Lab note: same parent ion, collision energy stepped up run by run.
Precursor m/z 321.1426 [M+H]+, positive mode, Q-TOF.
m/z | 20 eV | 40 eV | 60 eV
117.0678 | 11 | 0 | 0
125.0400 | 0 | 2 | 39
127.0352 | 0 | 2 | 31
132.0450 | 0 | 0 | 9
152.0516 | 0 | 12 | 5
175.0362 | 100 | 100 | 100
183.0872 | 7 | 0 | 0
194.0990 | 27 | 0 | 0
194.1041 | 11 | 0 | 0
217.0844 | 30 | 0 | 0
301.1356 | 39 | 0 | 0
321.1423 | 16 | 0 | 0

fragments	301.1356 C14H19F2N2O3+, 217.0844 C11H12F3O+, 194.1041 C10H14N2O2+, 175.0362 C8H6F3O+, 127.0352 C7H5F2+, 117.0678 C4H9N2O2+
formula	C14H19F3N2O3
name	3-(2-hydroxyethyl)-1-{[4-(propan-2-yloxy)-2-(trifluoromethyl)phenyl]methyl}urea
smiles	CC(C)Oc1ccc(CNC(=O)NCCO)c(C(F)(F)F)c1
